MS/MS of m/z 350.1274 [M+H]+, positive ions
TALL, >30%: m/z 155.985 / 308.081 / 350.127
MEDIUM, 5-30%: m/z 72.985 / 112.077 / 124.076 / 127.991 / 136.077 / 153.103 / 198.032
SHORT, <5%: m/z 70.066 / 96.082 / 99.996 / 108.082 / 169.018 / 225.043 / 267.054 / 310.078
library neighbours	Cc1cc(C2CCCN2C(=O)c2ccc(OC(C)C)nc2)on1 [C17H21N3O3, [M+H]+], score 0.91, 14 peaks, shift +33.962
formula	C17H20ClN3O3
fragments	308.081 C14H15ClN3O3+; 155.985 C6H3ClNO2+; 127.991 C5H3ClNO+
diagnostic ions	70.066 = pyrrolinium (proline/pyrrolidine immonium)
rdbe	9
name	3-chloro-5-[2-(3-methyl-1,2-oxazol-5-yl)pyrrolidine-1-carbonyl]-2-(propan-2-yloxy)pyridine
smiles	Cc1cc(C2CCCN2C(=O)c2cnc(OC(C)C)c(Cl)c2)on1
instrument	Bruker timsTOF Pro 2
collision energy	20/40/60 eV combined
ccs	259.7
